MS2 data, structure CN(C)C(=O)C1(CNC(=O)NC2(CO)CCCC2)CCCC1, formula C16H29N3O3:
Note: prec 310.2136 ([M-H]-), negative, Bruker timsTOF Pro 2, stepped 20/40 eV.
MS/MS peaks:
m/z	abundance
114.091	5
140.072	53
169.098	100
310.211	49
Collision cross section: 178.4
